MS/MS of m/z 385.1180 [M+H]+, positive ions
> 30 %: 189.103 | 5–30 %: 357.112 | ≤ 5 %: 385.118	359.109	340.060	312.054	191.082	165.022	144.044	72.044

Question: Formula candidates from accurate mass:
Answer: C13H14F2N8O4 (+0.3 ppm), C18H17ClN6O2 (+1.5 ppm), C8H24Cl2FN8O2P (-3.6 ppm); 157 CHNOPSFCl formulas within 10 ppm
Question: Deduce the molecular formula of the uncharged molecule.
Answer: C18H17ClN6O2
Question: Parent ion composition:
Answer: C18H18ClN6O2+
Question: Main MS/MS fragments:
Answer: 189.103 C11H13N2O+
Question: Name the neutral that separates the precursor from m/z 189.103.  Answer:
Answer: C7H5ClN4O
Question: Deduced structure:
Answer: CN(C)C(=O)c1ccc(NC(=O)Cn2nnc(-c3cccc(Cl)c3)n2)cc1
Question: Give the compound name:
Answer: 4-{2-[5-(3-chlorophenyl)-2H-1,2,3,4-tetrazol-2-yl]acetamido}-N,N-dimethylbenzamide
Question: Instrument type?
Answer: Bruker timsTOF Pro 2
Question: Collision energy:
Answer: 20 eV
Question: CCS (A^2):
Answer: 193.2
